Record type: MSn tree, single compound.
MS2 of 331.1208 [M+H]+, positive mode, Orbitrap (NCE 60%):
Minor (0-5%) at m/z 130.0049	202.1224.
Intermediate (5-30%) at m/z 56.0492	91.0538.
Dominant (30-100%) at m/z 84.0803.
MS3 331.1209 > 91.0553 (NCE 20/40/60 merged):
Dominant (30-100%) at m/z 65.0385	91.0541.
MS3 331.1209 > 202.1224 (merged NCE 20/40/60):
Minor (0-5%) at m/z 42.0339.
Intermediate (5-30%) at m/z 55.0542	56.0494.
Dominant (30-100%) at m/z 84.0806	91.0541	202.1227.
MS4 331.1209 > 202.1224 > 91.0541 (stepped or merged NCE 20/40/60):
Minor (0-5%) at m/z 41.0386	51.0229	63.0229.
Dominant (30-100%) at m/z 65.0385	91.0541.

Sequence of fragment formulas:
C18H20ClN2O2+ -(C5H4ClNO)-> C13H16NO+ -(C6H9NO)-> C7H7+
FORMULA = C18H19ClN2O2
SMILES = O=C(Cc1ccccc1)N1CCCC(Oc2ccncc2Cl)C1
